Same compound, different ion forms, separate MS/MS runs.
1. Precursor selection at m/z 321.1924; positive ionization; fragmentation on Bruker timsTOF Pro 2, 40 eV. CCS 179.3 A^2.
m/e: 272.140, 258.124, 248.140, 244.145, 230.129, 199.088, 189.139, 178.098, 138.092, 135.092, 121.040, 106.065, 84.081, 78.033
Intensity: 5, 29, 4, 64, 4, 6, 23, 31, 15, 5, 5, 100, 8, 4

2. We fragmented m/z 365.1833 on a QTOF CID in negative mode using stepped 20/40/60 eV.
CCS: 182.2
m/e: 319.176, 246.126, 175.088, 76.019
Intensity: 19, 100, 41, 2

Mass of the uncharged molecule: 320.1851 from 321.1924 as [M+H]+, 320.1851 from 365.1833 as [M+HCOO]-.
Anyone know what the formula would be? C16H24N4O3
Write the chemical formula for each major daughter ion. from the [M+H]+ precursor, 258.124 C14H16N3O2+; 244.145 C14H18N3O+; 178.098 C9H12N3O+; 138.092 C8H12NO+; 106.065 C7H8N+
Report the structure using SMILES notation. CCNC(=O)c1ccc(N2CCCC(O)(CC(=O)NC)C2)nc1
